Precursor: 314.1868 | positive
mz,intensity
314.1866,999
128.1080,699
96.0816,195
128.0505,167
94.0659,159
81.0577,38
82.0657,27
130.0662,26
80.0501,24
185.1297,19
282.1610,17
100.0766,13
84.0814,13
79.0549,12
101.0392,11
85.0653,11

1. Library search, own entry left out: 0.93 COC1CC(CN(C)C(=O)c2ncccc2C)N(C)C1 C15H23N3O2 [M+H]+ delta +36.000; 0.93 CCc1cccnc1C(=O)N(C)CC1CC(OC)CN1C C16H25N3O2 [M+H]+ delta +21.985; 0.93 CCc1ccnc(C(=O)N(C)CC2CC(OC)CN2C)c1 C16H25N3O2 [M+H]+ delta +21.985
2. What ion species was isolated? [M+H]+
3. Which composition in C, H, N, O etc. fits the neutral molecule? C18H23N3O2
4. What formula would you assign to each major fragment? 128.1080 C7H14NO+, 128.0505 C9H6N+, 96.0816 C6H10N+
5. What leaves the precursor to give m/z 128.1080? C11H10N2O
6. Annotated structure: C1(OC)CC(CN(C)C(=O)c2nccc3ccccc23)N(C)C1
7. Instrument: Bruker timsTOF Pro 2
8. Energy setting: stepped 20/40/60 eV
9. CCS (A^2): 171.4
